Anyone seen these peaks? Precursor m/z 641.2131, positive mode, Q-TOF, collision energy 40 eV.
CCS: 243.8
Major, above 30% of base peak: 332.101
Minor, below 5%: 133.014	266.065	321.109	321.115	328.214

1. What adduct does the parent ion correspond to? [2M+Na]+
2. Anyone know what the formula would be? C17H15N3O3
3. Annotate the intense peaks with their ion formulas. 332.101 C17H15N3NaO3+
